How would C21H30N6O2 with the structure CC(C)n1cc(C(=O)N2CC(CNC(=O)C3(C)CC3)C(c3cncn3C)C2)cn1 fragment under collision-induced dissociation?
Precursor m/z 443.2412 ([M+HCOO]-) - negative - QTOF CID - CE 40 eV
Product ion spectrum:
98.061   82 "C5H8NO-"
109.077   27 "C6H9N2-"
152.083   98 "C7H10N3O-"
232.145   8 "C13H18N3O-"
244.145   69 "C14H18N3O-"
261.173   4 "C14H21N4O-"
286.164   5
298.168   44 "C16H20N5O-"
397.237   100 "C21H29N6O2-"
Ion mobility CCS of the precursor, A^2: 210.3
